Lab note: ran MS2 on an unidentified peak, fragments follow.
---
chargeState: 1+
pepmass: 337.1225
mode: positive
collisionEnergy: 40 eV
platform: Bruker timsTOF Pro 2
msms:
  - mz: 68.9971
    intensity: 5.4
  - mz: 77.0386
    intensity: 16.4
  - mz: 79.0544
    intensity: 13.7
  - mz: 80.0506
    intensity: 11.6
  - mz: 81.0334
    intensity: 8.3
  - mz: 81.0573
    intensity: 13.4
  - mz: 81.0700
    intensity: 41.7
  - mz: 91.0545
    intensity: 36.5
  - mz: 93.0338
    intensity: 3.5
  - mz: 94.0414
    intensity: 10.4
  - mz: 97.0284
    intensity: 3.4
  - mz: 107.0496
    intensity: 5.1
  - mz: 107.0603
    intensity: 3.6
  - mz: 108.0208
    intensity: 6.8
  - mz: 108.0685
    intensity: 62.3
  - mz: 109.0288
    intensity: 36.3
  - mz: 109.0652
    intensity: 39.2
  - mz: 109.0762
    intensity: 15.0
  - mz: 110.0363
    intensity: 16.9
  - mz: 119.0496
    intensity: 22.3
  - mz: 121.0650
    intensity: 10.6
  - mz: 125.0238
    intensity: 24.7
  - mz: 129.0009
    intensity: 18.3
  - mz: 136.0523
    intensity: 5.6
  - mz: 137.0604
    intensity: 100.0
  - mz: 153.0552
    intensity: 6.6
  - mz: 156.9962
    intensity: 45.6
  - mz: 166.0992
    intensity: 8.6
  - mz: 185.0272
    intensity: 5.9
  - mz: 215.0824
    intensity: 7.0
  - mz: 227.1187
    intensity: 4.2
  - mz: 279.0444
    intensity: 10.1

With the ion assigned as [M+H]+, the free molecule has mass 337.1225 - 1.0073 = 336.1152.
79 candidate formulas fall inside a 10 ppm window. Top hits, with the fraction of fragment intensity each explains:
C13H21FN2O5S -0.9 ppm, 97%
C16H20N2O4S +2.5 ppm, 98%
C12H19F2N4O3P -3.2 ppm, 94%
C13H19ClF2N4O2 -3.7 ppm, 93%
C11H21ClN6O2S +5.1 ppm, 98%
Candidate C16H20N2O4S preferred (+2.5 ppm, RDBE 8); candidates such as C11H21ClN6O2S achieve the same coverage only with more heteroatom kinds.
Product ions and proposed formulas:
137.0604 C8H9O2+, loss of C8H12N2O2S
119.0496 C8H7O+, loss of C8H14N2O3S
109.0652 C7H9O+, loss of C9H12N2O3S
108.0685 C6H8N2+, loss of C10H13O4S
91.0545 C7H7+, loss of C9H14N2O4S
Bond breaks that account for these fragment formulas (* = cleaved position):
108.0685 *Nc1cccc(C)n1
Record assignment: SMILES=CCOc1ccc(OCC)c(S(=O)(=O)Nc2cccc(C)n2)c1; formula=C16H20N2O4S
